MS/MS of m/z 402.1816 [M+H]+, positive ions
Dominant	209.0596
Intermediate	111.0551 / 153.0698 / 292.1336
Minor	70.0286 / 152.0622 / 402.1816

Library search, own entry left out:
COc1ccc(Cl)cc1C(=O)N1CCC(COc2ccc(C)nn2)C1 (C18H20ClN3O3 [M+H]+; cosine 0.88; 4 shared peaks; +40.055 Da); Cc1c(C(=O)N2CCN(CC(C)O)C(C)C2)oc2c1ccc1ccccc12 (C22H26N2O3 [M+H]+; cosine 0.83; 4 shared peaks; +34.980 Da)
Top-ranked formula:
C24H23N3O3
Which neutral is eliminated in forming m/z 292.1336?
C5H6N2O
Double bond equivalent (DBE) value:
15
Predicted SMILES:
Cc1nccc(OC2CCN(C(=O)c3ccccc3C(=O)c3ccccc3)CC2)n1
Instrument:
Orbitrap ID-X
CE:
NCE 15/20/60 merged
